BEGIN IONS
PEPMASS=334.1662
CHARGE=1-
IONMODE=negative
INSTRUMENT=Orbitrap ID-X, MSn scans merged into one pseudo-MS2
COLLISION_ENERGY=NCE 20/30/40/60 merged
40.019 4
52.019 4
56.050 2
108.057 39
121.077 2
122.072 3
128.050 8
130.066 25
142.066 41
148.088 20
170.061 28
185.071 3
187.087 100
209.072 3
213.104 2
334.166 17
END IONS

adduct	[M-H]-
neutral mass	335.1746
formula	C19H21N5O
rdbe	12
smiles	Cc1ccc(N2CC(N(C)C(=O)Cc3c[nH]c4ccccc34)C2)nn1
